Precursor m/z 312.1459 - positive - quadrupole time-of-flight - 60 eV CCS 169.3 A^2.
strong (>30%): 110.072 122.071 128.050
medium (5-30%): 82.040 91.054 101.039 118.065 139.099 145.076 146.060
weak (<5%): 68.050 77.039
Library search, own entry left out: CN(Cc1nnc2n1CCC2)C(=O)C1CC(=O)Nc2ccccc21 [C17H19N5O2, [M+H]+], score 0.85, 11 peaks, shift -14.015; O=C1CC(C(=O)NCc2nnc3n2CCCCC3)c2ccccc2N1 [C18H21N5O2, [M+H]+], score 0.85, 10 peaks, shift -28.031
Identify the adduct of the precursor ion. [M+H]+
What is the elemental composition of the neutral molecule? C16H17N5O2
Precursor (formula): C16H18N5O2+
Fingerprint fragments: 91.054 = benzyl/tropylium; 77.039 = phenyl
Determine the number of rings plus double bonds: 11
Best-matching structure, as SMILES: O=C1CC(C(=O)NCc2nnc3n2CCC3)c2ccccc2N1
